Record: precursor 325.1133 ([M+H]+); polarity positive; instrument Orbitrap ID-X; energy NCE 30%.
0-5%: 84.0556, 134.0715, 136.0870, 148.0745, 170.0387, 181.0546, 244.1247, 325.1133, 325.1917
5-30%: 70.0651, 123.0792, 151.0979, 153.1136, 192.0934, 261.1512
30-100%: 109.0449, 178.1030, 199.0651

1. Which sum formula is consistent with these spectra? C14H17FN4O2S
2. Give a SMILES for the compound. Cc1nc(C2CCCN2S(=O)(=O)Cc2cccc(F)c2)n[nH]1
3. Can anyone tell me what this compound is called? 3-{1-[(3-FLUOROPHENYL)METHANESULFONYL]PYRROLIDIN-2-YL}-5-METHYL-4H-1,2,4-TRIAZOLE
